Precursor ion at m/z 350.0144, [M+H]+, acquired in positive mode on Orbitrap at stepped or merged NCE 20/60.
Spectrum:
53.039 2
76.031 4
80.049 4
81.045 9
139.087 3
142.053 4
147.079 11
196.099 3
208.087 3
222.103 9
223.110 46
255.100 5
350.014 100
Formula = C14H12IN3
Smiles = c1(-c2ccc(I)cc2)cc2nc(C)cc(C)n2n1
